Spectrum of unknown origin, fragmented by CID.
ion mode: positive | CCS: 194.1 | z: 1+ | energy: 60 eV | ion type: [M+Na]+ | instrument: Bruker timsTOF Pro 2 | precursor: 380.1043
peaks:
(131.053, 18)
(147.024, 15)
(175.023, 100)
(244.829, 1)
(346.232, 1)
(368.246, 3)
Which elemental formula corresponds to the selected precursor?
C18H19N3NaO3S+
Fragment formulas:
175.023 C10H7OS+
Based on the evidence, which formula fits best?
C18H19N3O3S
Sum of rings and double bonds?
11
Proposed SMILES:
COC1CC(c2nnc(C)o2)N(C(=O)c2sc3ccccc3c2C)C1
Common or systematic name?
2-[(2R,4S)-4-methoxy-1-(3-methyl-1-benzothiophene-2-carbonyl)pyrrolidin-2-yl]-5-methyl-1,3,4-oxadiazole
